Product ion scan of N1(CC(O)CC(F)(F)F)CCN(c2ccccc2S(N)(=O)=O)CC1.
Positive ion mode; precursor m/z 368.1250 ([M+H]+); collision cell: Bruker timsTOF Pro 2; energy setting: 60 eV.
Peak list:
Dominant, 30-100%: 104.0495 109.0108 117.0577 130.0651 132.0812 136.0218 145.0770 162.0374.
CCS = 174.5
